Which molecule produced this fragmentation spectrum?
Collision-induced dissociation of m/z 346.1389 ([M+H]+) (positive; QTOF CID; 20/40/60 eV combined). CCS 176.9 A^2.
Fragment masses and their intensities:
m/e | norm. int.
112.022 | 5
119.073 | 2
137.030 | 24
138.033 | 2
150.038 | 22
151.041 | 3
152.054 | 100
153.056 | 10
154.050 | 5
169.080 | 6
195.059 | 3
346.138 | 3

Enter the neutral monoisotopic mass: 345.1311
What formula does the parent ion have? C18H21FN3OS+
Main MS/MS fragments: 195.059 C9H11N2OS+; 137.030 C7H7NS+; 112.022 C5H6NS+
Any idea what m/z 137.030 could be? C7H7NS+
Product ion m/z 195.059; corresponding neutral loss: C9H10FN
Give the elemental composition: C18H20FN3OS
What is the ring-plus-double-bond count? 10
List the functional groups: urea; benzene ring; thiazole; aryl fluoride
Can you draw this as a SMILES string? Cc1csc(C(NC(=O)NC2(c3cccc(F)c3)CC2)C2CC2)n1
